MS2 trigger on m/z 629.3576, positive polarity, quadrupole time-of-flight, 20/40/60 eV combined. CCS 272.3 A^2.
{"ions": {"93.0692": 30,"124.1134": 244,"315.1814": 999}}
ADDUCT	[2M+H]+
FORMULA	C17H22N4O2
FRAGMENTS	315.1814 C17H23N4O2+; 124.1134 C8H14N+; 93.0692 C7H9+
SMILES	COc1ccc(-c2nnc(NC3CC4CCC(C3)N4C)o2)cc1
NAME	N-[5-(4-methoxyphenyl)-1,3,4-oxadiazol-2-yl]-8-methyl-8-azabicyclo[3.2.1]octan-3-amine
